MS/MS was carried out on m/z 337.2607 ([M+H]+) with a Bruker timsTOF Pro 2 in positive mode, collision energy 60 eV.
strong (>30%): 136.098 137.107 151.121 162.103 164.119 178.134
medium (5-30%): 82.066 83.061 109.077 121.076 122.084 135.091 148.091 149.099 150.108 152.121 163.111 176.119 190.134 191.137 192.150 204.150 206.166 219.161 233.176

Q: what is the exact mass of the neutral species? 336.2525
Elemental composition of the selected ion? C18H33N4O2+
Interpreted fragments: 178.134 C10H16N3+; 164.119 C9H14N3+; 162.103 C9H12N3+; 137.107 C8H13N2+; 135.091 C8H11N2+
Fragment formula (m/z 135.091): C8H11N2+
Neutral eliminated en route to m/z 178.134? C8H17NO2
MolecularFormula: C18H32N4O2
In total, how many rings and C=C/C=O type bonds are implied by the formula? 5
Functional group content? alcohol; tertiary amine; aniline nitrogen; piperazine; pyrimidine
Inferred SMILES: Cc1cc(N2CCN(CC(O)COC(C)C)CC2)nc(C(C)C)n1
